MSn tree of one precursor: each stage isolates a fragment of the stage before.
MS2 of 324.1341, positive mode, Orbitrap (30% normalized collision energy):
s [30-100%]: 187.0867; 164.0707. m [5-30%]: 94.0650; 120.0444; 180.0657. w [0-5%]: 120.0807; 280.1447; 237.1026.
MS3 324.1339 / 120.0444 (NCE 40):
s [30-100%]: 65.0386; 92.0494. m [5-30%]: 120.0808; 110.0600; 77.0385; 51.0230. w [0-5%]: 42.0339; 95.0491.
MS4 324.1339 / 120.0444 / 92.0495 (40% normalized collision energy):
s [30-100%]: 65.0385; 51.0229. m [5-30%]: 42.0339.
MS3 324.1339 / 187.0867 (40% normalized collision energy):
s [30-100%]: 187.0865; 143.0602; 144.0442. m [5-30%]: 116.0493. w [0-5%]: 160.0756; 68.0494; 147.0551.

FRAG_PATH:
C18H18N3O3+, minus C11H12N2O2 gives C7H6NO+, minus CO gives C6H6N+
C18H18N3O3+, minus C7H7NO2 gives C11H11N2O+
adduct	[M+H]+
formula	C18H17N3O3
smiles	Cc1ccc(C(=O)OCCn2c(C)nc3ccccc3c2=O)cn1
